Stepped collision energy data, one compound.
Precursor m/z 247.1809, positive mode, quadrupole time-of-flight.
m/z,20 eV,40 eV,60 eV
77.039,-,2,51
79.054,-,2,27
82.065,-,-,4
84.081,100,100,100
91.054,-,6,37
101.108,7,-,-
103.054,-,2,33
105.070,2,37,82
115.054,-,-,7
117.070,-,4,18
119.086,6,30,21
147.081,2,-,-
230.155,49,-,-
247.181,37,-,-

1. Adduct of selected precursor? [M+H]+
2. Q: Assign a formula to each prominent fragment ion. 230.155 C15H20NO+; 119.086 C9H11+; 117.070 C9H9+; 105.070 C8H9+; 103.054 C8H7+; 91.054 C7H7+; 84.081 C5H10N+; 79.054 C6H7+
3. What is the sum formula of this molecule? C15H22N2O
4. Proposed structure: Cc1ccccc1CCC(=O)N1CCCC(N)C1
